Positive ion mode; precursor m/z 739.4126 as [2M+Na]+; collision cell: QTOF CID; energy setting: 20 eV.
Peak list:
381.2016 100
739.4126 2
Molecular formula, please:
C18H26N6O2
Total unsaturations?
9
